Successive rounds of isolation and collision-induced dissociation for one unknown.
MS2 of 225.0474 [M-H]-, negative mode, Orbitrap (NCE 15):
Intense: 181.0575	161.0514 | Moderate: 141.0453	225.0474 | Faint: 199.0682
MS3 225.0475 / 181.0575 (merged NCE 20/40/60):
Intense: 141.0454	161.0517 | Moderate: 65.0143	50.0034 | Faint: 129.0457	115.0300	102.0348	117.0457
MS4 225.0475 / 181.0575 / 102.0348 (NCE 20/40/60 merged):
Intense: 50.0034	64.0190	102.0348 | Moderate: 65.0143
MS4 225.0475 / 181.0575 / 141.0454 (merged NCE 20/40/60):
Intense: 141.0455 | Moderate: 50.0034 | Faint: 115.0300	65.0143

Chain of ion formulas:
C10H7F2N2O2-, minus CO2 gives C9H7F2N2-, minus C2H3F2N gives C7H4N-
C10H7F2N2O2-, minus CO2 gives C9H7F2N2-, minus F2H2 gives C9H5N2-
FORMULA	C10H8F2N2O2
SMILES	Cn1c(C(F)(F)C(=O)O)nc2ccccc21
